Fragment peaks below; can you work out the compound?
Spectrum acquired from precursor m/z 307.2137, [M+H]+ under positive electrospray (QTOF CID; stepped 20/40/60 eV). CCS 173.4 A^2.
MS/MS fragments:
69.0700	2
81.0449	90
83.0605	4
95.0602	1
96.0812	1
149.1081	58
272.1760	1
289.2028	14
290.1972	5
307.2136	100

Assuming [M+H]+, what neutral mass results? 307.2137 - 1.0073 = 306.2064 Da.
11 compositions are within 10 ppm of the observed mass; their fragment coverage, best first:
C16H26N4O2 +2.8 ppm, 96%
C9H23FN10O +7.8 ppm, 63%
C9H26N10S +0.5 ppm, 56%
C11H24F2N8 -9.1 ppm, 56%
C14H31N2O3P -2.6 ppm, 12%
Fragment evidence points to C16H26N4O2; deviation +2.8 ppm, 6 rings plus double bonds.
My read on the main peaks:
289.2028 C16H25N4O+, loss of water (H2O)
149.1081 C9H13N2+, loss of C7H14N2O2
83.0605 C4H7N2+, loss of C12H20N2O2
81.0449 C4H5N2+, loss of C12H22N2O2
Pieces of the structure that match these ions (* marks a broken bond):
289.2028 *C1(CC(N)=O)CCCN(Cc2ccn(C3CCCC3)n2)C1
149.1081 *Cc1ccn(C2CCCC2)n1
83.0605 *Cc1ccn(*)n1
81.0449 *Cc1ccn(*)n1
Hence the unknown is NC(=O)CC1(O)CCCN(Cc2ccn(C3CCCC3)n2)C1, corresponding to C16H26N4O2.
